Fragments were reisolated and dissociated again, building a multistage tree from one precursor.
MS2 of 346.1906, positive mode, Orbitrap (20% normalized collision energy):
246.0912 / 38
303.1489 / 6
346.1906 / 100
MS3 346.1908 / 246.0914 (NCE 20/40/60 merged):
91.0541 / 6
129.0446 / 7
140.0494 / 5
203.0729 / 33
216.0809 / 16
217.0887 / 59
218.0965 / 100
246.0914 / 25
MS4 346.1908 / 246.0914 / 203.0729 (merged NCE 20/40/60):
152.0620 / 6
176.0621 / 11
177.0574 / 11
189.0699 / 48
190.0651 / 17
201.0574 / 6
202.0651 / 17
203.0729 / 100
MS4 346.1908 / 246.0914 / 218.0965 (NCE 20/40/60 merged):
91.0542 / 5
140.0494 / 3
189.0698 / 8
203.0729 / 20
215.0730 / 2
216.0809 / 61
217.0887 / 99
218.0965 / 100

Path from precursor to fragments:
C22H24N3O+, minus C5H12N2 gives C17H12NO+, minus C2H3O gives C15H9N+
C22H24N3O+, minus C5H12N2 gives C17H12NO+, minus CO gives C16H12N+
ADDUCT: [M+H]+
FORMULA: C22H23N3O
SMILES: Cc1cccc(-c2cc(C(=O)N3CCN(C)CC3)c3ccccc3n2)c1
NAME: 2-(3-methylphenyl)-4-[(4-methyl-1-piperazinyl)carbonyl]quinoline
